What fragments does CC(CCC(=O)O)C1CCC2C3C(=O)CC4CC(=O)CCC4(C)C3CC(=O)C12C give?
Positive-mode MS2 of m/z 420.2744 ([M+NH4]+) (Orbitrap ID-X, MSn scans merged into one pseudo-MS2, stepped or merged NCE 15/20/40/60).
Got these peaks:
403.2478 55 C24H35O5+
385.2370 100 C24H33O4+
367.2264 50 C24H31O3+
339.2315 23 C23H31O2+
211.1478 23 C16H19+
197.1320 29 C15H17+
159.1163 22 C12H15+
157.1007 24 C12H13+
